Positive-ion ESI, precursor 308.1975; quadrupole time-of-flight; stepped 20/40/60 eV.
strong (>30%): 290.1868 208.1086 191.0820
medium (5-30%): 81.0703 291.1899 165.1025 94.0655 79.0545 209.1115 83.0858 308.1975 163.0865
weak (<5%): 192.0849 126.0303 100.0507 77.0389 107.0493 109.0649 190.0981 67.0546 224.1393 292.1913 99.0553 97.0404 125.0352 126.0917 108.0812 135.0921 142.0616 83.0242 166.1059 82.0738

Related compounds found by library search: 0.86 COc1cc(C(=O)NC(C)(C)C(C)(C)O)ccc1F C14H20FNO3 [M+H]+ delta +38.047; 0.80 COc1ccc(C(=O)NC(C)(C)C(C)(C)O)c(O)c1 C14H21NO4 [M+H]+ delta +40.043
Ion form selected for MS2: [M+H]+
Neutral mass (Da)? 307.1896
Identify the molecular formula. C16H25N3O3
Identify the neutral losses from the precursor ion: H2O (water) to 290.1868
Elucidated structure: O=C(Cc1noc(CC2(O)CCCC2)n1)NC1CCCCC1
